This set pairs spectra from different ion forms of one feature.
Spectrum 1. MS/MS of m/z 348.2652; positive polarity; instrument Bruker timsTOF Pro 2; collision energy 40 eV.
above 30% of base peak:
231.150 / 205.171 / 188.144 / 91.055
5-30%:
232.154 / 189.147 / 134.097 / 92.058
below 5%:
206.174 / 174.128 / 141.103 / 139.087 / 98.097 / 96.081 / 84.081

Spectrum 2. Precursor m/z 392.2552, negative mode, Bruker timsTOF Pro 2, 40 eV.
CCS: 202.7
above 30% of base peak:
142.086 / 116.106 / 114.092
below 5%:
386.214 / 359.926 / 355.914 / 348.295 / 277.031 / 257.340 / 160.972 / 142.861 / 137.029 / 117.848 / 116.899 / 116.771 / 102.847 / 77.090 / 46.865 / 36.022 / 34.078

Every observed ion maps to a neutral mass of 347.2579 from 348.2652 as [M+H]+, 347.2570 from 392.2552 as [M+HCOO]-.
Formula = C20H33N3O2
Fragments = from the [M+HCOO]- precursor, 142.086 C7H12NO2-; 116.106 C6H14NO-; 114.092 C6H12NO-
Smiles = CC(C)C(C)(CO)NC(=O)NCC1CCCN(Cc2ccccc2)C1
